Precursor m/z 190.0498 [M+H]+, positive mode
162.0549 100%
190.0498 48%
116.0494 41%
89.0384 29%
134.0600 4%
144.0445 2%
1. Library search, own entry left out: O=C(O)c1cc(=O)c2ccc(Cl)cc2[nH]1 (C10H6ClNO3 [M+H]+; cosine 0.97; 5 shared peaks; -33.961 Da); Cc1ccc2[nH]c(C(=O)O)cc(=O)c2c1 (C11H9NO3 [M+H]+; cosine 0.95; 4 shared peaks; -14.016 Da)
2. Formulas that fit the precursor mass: C10H7NO3 (-0.4 ppm), C8H9F2NS (+0.8 ppm), C5H8ClN5O (+4.2 ppm)
3. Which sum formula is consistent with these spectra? C10H7NO3
4. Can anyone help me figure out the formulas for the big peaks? 162.0549 C9H8NO2+, 116.0494 C8H6N+
5. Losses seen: CO (carbon monoxide) to 162.0549
6. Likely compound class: Quinoline carboxylic acids
7. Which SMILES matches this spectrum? O=C(O)c1cc(=O)c2ccccc2[nH]1
8. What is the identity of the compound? kynurenic acid
9. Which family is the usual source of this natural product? Hominidae
10. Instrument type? Orbitrap ID-X
11. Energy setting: stepped or merged NCE 20/30/60
